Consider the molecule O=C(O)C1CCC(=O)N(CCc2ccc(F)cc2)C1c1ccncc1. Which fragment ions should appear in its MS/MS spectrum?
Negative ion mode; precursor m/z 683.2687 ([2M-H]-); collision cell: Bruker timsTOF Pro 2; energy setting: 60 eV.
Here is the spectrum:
#1 82.029 3.7
#2 82.032 2.8
#3 92.051 19.2
#4 132.082 100.0
#5 175.089 15.8
CCS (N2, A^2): 255.0
